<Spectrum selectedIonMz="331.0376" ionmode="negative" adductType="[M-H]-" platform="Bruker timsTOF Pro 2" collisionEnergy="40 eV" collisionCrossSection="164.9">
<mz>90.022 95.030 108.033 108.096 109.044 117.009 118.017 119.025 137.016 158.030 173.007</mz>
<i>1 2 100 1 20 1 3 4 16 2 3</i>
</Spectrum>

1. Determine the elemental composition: C13H11F3N2O3S
2. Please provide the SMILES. O=S(=O)(Cc1cccc(F)c1)Nc1ncccc1OC(F)F
